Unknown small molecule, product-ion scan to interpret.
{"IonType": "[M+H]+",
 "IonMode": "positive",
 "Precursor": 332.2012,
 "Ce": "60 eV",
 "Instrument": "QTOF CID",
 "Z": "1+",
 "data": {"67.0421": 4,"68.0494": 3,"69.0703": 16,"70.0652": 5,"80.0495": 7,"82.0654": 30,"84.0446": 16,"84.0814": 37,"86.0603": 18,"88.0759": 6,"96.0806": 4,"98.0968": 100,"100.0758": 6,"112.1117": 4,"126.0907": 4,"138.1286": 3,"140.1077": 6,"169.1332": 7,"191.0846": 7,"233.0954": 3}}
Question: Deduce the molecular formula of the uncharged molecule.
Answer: C15H29N3O3S
Question: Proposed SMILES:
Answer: C1(N2CCOCC2)CCN(S(=O)(=O)N2CCC(C)CC2)CC1
